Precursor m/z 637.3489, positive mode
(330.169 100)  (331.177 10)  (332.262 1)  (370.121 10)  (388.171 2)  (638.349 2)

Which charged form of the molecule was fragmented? [2M+Na]+
Suggest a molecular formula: C17H25NO4
MS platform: Bruker timsTOF Pro 2
Collision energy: stepped 20/40/60 eV
CCS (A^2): 257.9
